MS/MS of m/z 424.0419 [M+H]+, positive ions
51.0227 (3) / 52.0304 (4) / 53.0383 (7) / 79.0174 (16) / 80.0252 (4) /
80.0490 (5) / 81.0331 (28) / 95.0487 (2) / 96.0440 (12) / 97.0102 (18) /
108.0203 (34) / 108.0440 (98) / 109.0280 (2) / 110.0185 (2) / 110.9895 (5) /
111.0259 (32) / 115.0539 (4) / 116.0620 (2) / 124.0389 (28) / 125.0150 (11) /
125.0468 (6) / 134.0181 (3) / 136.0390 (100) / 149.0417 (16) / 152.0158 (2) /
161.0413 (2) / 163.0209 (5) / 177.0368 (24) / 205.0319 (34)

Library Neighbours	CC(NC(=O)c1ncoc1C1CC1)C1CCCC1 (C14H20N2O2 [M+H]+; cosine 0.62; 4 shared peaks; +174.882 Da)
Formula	C19H18ClNO4S2
Groups	amide; sulfone; benzene ring; furan; thiophene; aryl chloride
Smiles	O=C(NCCc1cccs1)c1ccc(CS(=O)(=O)Cc2ccccc2Cl)o1
Instrument	Orbitrap ID-X
Collision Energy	NCE 60%
